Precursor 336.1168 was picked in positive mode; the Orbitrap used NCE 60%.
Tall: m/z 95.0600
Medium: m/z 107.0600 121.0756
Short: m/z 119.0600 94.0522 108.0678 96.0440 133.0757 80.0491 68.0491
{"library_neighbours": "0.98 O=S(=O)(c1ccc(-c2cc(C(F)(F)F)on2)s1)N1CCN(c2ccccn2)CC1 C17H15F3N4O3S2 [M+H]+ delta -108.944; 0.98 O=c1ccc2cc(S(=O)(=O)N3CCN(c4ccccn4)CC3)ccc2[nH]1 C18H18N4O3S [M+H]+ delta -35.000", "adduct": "[M+H]+", "formula": "C16H18FN3O2S", "rdbe": "9", "groups": "sulfonamide; benzene ring; pyridine; piperazine; aryl fluoride", "smiles": "Cc1cc(S(=O)(=O)N2CCN(c3ccccn3)CC2)ccc1F"}
